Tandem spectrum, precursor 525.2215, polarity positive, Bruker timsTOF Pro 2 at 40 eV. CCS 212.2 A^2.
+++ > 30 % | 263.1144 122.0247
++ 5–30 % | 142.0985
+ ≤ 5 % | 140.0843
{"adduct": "[2M+H]+", "neutral_mass": "262.1066", "formula": "C12H14N4O3", "fragments": "263.1144 C12H15N4O3+; 142.0985 C6H12N3O+; 122.0247 C6H4NO2+", "rdbe": "8", "smiles": "C(=O)(c1ccc(=O)[nH]c1)N1CCN2C(=O)NCC2C1"}
